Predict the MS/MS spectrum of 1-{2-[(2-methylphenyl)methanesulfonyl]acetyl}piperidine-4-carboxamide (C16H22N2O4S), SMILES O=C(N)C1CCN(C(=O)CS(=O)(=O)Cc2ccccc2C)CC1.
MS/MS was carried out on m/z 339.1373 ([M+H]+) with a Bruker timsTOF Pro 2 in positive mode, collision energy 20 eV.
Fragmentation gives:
77.0380:3[C6H5+] 105.0699:100[C8H9+] 112.0757:9[C6H10NO+] 127.0855:4[C6H11N2O+] 169.0978:6[C8H13N2O2+] 171.1103:3 217.0616:4 217.0645:4
Ion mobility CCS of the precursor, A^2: 173.0
